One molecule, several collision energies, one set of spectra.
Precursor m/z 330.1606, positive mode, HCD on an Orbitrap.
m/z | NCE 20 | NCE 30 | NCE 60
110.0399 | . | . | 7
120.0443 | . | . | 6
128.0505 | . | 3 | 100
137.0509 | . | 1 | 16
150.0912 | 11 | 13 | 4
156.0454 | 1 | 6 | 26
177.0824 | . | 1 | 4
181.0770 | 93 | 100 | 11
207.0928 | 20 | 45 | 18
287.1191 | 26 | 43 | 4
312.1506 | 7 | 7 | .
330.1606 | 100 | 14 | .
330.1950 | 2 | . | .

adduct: [M+H]+
fragments: 287.1191 C16H16FN2O2+; 207.0928 C11H12FN2O+; 181.0770 C9H10FN2O+; 150.0912 C9H12NO+; 137.0509 C7H6FN2+
formula: C18H20FN3O2
smiles: COc1ccccc1N1CCN(C(=O)c2ccc(F)c(C)n2)CC1
